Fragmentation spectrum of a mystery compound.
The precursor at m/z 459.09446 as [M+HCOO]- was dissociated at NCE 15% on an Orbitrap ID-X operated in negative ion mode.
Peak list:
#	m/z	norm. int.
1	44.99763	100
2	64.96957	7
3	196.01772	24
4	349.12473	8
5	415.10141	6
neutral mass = 414.0962
precursor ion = C21H17F2N4O4S-
fragments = 64.96957 HO2S-
formula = C20H16F2N4O2S
smiles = Cc1nnc2ccc(S(=O)(=O)N(Cc3ccccc3)c3cc(F)cc(F)c3)cn12
